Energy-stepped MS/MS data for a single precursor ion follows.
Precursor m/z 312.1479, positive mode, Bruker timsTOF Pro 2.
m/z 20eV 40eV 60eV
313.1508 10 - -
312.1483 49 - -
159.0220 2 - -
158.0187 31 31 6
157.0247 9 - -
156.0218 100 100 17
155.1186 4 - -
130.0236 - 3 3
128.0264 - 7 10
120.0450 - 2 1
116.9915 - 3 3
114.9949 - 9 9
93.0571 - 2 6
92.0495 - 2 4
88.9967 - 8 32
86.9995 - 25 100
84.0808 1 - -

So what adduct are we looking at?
[M+H]+
Determine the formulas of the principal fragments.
156.0218 C7H7ClNO+, 128.0264 C6H7ClN+
Identify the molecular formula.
C15H22ClN3O2
Tentative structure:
C1CCCNC(=O)CCN(Cc2cnc(OC)c(Cl)c2)C1
